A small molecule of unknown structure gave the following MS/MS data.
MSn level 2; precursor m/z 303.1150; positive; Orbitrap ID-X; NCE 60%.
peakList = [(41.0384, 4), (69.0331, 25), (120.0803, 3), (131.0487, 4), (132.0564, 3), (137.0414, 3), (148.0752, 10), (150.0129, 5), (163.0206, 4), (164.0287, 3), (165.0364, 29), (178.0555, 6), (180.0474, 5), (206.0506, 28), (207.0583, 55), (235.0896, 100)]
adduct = [M+H]+
neutral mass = 302.1089
precursor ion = C16H19N2O2S+
fragments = 235.0896 C12H15N2OS+; 207.0583 C10H11N2OS+; 206.0506 C10H10N2OS+; 178.0555 C9H10N2S+; 69.0331 C4H5O+; 41.0384 C3H5+
formula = C16H18N2O2S
rdbe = 9
groups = amide, benzene ring, thiazole
smiles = O=C(Nc1nc(-c2ccc(OCC)cc2)c(C)s1)C1CC1
